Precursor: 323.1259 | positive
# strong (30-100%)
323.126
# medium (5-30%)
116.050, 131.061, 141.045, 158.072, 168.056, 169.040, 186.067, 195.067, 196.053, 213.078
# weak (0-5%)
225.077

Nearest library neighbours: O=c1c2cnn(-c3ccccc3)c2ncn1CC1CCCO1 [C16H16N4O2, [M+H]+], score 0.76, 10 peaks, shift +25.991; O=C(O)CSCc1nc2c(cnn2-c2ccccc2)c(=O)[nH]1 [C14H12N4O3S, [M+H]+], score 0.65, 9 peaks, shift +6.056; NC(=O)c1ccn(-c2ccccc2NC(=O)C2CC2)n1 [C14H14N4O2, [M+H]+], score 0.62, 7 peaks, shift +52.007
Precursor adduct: [M+H]+
Determine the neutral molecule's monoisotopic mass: 322.1178
Provide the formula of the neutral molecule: C16H14N6O2
Key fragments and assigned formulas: 225.077 C12H9N4O+; 213.078 C11H9N4O+; 196.053 C11H6N3O+; 195.067 C11H7N4+
State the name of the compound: 5-[(5-ethyl-1,2,4-oxadiazol-3-yl)methyl]-1-phenyl-1H,4H,5H-pyrazolo[3,4-d]pyrimidin-4-one
Predicted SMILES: c1ccccc1-n1ncc2c(=O)n(Cc3noc(CC)n3)cnc21
Instrument: Bruker timsTOF Pro 2
CE: stepped 20/40/60 eV
CCS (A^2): 179.9
